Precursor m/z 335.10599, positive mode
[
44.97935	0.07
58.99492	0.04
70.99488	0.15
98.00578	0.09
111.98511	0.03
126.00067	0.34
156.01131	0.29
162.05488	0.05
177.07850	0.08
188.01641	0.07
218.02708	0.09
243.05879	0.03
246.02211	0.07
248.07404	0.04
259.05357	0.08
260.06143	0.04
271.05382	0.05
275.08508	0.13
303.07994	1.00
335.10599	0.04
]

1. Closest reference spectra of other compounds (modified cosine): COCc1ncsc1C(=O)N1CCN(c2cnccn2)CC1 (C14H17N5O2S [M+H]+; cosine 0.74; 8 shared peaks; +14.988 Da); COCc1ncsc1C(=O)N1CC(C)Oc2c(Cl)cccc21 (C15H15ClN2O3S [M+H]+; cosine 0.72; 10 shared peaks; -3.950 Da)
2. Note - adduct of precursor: [M+H]+
3. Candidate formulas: C16H18N2O4S (0.0 ppm), C15H20ClFO5 (+1.1 ppm), C11H19ClN6O2S (+2.5 ppm), C17H11FN6O (+2.6 ppm), C12H25F2O2PS2 (-4.3 ppm); 47 CHNOPSFCl formulas within 5 ppm
4. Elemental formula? C16H18N2O4S
5. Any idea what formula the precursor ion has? C16H19N2O4S+
6. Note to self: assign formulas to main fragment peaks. 303.07994 C15H15N2O3S+, 275.08508 C14H15N2O2S+, 259.05357 C13H11N2O2S+, 246.02211 C12H8NO3S+, 177.07850 C10H11NO2+, 156.01131 C6H6NO2S+, 126.00067 C5H4NOS+, 98.00578 C4H4NS+
7. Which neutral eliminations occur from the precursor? CH4O (methanol) to 303.07994
8. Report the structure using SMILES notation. COCc1ncsc1C(=O)N1CC(C)Oc2ccc(OC)cc21
9. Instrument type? Orbitrap ID-X, MSn scans merged into one pseudo-MS2
10. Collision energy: stepped or merged NCE 15/20/40/60
